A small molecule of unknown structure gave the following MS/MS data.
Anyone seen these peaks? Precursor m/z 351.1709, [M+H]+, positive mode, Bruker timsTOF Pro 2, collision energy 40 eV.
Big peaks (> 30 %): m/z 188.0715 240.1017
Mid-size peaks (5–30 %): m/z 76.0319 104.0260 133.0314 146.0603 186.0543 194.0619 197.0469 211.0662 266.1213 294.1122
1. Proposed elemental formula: C21H22N2O3
2. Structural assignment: CC1(C)CN(C(=O)c2cccc(C(=O)NC3CC3)c2)c2ccccc2O1
